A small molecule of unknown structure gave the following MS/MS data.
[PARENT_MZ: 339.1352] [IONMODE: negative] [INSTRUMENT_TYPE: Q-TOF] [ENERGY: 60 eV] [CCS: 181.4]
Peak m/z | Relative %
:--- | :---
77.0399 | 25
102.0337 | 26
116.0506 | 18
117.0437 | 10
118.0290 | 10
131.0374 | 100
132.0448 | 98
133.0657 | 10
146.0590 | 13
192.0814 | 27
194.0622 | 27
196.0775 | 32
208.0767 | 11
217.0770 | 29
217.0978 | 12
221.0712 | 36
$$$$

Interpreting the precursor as [M-H]- gives M = 339.1352 + 1.0073, i.e. 340.1425 Da.
Within 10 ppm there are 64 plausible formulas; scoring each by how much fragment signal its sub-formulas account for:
C19H20N2O4 +0.5 ppm, 100%
C20H16N6 -3.4 ppm, 90%
C13H21N6O3P +3.5 ppm, 94%
C12H17FN8O3 +5.0 ppm, 100%
Fragment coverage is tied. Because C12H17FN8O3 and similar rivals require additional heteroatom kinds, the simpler C19H20N2O4 is chosen (+0.5 ppm; RDBE 11).
Proposed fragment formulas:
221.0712 C14H9N2O-, loss of C5H10O3
217.0770 C15H9N2-, loss of C4H10O4
196.0775 C13H10NO-, loss of C6H9NO3
132.0448 C8H6NO-, loss of C11H13NO3
131.0374 C8H5NO-, loss of C11H14NO3
Observed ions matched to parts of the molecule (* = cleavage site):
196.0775 *c1cccc(C(=O)Nc2ccccc2*)c1
132.0448 *Cc1ccccc1NC(*)=O
131.0374 *Cc1ccccc1NC(*)=O
So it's O=C(O)c1cccc(C(=O)Nc2ccccc2CN2CCOCC2)c1, which fits C19H20N2O4.
